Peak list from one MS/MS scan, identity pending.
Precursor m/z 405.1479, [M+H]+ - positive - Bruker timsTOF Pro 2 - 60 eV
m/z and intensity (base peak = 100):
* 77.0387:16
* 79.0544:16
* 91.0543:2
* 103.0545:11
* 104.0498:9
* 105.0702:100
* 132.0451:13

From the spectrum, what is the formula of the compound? C20H24N2O5S. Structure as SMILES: CCS(=O)(=O)NCc1ccc(C(=O)N(CC(=O)O)Cc2ccc(C)cc2)cc1. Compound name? 2-{1-[4-(ethanesulfonamidomethyl)phenyl]-N-[(4-methylphenyl)methyl]formamido}acetic acid.
